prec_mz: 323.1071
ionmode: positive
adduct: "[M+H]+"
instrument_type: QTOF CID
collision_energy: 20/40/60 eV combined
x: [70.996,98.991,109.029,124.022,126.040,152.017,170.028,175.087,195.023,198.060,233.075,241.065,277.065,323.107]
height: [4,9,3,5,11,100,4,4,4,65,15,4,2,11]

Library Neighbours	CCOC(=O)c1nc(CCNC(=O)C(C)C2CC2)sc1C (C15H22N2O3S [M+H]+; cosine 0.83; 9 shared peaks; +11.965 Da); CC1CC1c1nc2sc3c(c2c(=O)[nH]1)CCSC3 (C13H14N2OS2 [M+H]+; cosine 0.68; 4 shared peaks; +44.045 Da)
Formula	C15H18N2O4S
Fragments	233.075 C12H13N2OS+; 198.060 C9H12NO2S+; 152.017 C7H6NOS+; 126.040 C6H8NS+; 124.022 C6H6NS+
Rdbe	8
Smiles	c1(C(=O)NCCc2nc(C(=O)OCC)c(C)s2)ccc(C)o1
Name	ethyl 5-methyl-2-{2-[(5-methylfuran-2-yl)formamido]ethyl}-1,3-thiazole-4-carboxylate
